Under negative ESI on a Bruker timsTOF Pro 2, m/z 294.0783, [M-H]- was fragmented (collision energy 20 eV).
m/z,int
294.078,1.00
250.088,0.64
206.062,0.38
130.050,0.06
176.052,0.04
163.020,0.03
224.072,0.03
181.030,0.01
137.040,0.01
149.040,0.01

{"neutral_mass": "295.0856", "candidate_formulas": "C14H14FNO5 (-0.1 ppm), C18H9N5 (-0.7 ppm), C9H15ClFN5O3 (+2.8 ppm), C15H18FNS2 (-3.0 ppm), C8H16F3NO7 (-7.8 ppm); 39 CHNOPSFCl formulas within 10 ppm", "formula": "C14H14FNO5", "neutral_losses": "CO2 (carbon dioxide) to 250.088", "groups": "carboxylic acid, amide, benzene ring, morpholine, aryl fluoride", "smiles": "O=C(O)C1CN(C(=O)C2Cc3cc(F)ccc3O2)CCO1"}
